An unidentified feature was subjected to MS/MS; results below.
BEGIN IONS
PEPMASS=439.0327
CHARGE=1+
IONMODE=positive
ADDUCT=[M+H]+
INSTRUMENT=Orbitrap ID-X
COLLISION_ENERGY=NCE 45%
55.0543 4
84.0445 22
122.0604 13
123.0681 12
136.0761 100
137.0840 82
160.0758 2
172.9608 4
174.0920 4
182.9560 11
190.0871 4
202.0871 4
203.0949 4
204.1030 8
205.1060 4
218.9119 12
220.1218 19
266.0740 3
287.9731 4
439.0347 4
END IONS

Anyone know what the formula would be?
C18H19BrN2O4S
What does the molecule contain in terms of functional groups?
lactam, methoxy, sulfonamide, benzene ring, aryl bromide
What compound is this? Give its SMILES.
COc1ccc(N2CC(CNS(=O)(=O)c3ccc(Br)cc3)CC2=O)cc1
